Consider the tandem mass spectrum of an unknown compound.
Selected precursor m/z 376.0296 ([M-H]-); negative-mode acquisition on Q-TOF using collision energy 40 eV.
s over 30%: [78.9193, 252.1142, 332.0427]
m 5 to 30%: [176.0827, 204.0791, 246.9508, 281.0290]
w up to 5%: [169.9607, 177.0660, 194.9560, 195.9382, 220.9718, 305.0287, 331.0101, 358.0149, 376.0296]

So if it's [M-H]-, the molecule itself is 376.0296 + 1.0073 = 377.0369 Da.
The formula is C16H16BrN3O3 (-1.7 ppm, RDBE 10).
How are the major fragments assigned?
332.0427 C15H15BrN3O-, loss of carbon dioxide (CO2)
305.0287 C14H14BrN2O-, loss of C2HNO2
252.1142 C15H14N3O-, loss of CHBrO2
246.9508 C10H4BrN2O-, loss of C6H11NO2
204.0791 C10H10N3O2-, loss of C6H5BrO
176.0827 C9H10N3O-, loss of C7H5BrO2
78.9193 Br-, loss of C16H15N3O3; bromide
Verdict: 1-[1-(4-bromophenyl)-1H-imidazole-4-carbonyl]piperidine-2-carboxylic acid, formula C16H16BrN3O3, SMILES c1cc(Br)ccc1-n1cnc(C(=O)N2CCCCC2C(=O)O)c1.
